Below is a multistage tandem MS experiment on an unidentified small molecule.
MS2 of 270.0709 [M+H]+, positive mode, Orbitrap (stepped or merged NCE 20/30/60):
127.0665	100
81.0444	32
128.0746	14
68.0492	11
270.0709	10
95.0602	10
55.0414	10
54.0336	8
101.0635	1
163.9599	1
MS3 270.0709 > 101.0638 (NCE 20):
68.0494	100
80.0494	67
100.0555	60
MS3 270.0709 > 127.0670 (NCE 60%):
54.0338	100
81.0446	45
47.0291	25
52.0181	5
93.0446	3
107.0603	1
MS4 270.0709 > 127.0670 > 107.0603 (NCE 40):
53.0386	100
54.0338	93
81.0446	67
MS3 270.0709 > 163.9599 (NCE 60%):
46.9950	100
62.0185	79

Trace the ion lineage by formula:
C11H13FN3O2S+ -(C5H5NO2S)-> C6H8FN2+ -(FH)-> C6H7N2+
formula	C11H12FN3O2S
smiles	n1cc(CS(=O)(=O)c2ccccn2)cn1CCF
